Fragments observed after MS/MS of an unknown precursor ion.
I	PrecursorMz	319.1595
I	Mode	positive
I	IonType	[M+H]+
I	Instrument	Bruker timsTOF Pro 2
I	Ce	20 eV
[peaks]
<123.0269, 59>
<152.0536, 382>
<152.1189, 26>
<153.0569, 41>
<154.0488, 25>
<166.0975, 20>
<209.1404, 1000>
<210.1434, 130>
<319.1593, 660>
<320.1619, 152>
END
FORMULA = C16H22N4OS
SMILES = CCn1nc(C)c(NC(=O)CN2CCc3sccc3C2)c1C
